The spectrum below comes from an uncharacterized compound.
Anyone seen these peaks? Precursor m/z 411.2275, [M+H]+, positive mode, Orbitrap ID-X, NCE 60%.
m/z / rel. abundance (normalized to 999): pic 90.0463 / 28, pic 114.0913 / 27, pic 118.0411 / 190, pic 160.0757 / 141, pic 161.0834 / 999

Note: [M+H]+ assumed; M = 411.2275 - 1.0073 = 410.2202 Da.
40 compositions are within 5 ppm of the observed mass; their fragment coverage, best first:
C24H30N2O4 -0.8 ppm, 100%
C19H31ClN6O2 +1.3 ppm, 100%
C18H31N6O3P +1.7 ppm, 100%
C17H30N8O2S -2.5 ppm, 100%
Rather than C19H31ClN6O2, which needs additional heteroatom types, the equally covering C24H30N2O4 is selected (-0.8 ppm, RDBE 11).
Reading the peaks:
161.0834 C10H11NO+, loss of C14H20NO3
160.0757 C10H10NO+, loss of C14H21NO3
118.0411 C8H6O+, loss of C16H25N2O3
Pieces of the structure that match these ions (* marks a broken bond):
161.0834 *CCNC(=O)c1ccc(C*)cc1
160.0757 *CCNC(=O)c1ccc(C*)cc1
118.0411 *Cc1ccc(C(*)=O)cc1
Identified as CC1(C)Cc2cccc(OCc3ccc(C(=O)NCCN4CCOCC4)cc3)c2O1 (molecular formula C24H30N2O4).
